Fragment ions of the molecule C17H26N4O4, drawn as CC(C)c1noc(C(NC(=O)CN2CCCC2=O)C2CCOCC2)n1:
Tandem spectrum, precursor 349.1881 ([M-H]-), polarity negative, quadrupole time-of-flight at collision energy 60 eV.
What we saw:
110.0253 130 C5H4NO2-
110.0601 91 C6H8NO-
125.0335 177
125.0379 116
137.0352 999
138.0316 88
141.0672 241 C6H9N2O2-
182.0676 90
